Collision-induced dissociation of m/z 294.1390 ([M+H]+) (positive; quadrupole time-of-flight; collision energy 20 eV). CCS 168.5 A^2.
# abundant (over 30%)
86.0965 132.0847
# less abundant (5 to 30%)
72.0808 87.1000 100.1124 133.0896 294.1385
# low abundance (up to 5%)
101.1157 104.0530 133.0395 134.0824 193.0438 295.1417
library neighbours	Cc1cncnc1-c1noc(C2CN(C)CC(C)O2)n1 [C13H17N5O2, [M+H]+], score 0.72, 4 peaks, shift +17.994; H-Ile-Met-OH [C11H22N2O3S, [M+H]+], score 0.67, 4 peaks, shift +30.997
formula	C13H19N5OS
fragments	132.0847 C6H14NS+; 100.1124 C6H14N+; 86.0965 C5H12N+; 72.0808 C4H10N+
name	4-(5-{[2-(diethylamino)ethyl]sulfanyl}-1H-1,2,3,4-tetrazol-1-yl)phenol
smiles	CCN(CC)CCSc1nnnn1-c1ccc(O)cc1
